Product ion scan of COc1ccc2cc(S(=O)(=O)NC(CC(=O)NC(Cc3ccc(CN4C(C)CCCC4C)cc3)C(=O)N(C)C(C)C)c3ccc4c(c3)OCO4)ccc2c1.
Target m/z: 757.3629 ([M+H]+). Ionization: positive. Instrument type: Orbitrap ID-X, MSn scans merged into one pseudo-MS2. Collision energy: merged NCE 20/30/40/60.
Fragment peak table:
72.0807:949 / 89.0386:289 / 91.0542:282 / 115.0543:519 / 117.0699:785 / 145.0285:104 / 175.0392:175 / 216.1388:1000
